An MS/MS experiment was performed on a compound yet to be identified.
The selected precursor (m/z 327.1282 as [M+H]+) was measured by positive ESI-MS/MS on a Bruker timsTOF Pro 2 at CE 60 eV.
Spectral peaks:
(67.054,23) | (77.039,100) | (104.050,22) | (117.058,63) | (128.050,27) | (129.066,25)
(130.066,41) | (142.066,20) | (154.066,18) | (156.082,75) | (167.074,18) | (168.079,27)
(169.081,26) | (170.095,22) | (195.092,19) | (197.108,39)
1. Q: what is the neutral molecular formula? C17H18N4OS
2. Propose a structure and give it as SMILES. Cc1nc(CSCc2nn(-c3ccccc3)c3c2CCC3)no1
